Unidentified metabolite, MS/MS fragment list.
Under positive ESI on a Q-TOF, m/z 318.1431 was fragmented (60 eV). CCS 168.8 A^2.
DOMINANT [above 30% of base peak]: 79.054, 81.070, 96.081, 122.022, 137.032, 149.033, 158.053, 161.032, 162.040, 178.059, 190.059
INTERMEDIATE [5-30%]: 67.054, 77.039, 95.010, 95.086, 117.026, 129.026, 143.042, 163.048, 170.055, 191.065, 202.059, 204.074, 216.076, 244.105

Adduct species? [M+H]+
Mass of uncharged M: 317.1351
Molecular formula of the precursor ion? C14H19F3N3O2+
m/z 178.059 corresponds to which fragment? C6H7F3N3+
Neutral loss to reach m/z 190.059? C7H12O2
Which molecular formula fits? C14H18F3N3O2
Annotated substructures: carboxylic acid; aniline nitrogen; piperidine; pyrimidine; trifluoromethyl
What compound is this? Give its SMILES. Cc1nc(N2CCCC(CCC(=O)O)C2)cc(C(F)(F)F)n1
